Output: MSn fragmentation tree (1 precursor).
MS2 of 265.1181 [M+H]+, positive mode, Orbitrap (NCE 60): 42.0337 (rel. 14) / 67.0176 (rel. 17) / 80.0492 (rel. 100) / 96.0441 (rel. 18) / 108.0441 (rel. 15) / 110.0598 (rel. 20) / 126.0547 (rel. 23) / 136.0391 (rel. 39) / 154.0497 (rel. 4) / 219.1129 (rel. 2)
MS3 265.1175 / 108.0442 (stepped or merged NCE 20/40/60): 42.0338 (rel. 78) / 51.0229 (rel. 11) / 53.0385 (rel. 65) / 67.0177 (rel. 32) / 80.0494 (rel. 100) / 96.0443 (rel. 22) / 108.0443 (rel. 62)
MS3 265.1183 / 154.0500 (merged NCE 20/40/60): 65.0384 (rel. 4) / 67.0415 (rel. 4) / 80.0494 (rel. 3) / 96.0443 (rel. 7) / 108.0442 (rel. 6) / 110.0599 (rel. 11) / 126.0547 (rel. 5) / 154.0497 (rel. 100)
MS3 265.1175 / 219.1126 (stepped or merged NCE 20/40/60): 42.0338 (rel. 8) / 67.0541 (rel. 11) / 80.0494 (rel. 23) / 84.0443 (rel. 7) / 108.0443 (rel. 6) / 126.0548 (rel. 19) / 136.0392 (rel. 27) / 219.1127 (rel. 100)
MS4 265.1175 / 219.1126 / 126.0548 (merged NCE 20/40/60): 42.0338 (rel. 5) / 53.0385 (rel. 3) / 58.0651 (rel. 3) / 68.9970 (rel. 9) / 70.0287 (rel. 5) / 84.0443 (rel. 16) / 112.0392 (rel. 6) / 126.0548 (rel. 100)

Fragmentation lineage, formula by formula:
C13H17N2O4+, minus C7H11NO3 gives C6H6NO+
C13H17N2O4+, minus C6H9NO gives C7H8NO3+
C13H17N2O4+, minus CH2O2 gives C12H15N2O2+, minus C6H7N gives C6H8NO2+
Question: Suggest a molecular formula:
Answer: C13H16N2O4
Question: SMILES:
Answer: Cn1ccc(C(=O)N2CCCC(C(=O)O)C2)cc1=O
Question: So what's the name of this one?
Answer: 1-(1-methyl-2-oxo-1,2-dihydropyridine-4-carbonyl)piperidine-3-carboxylic acid
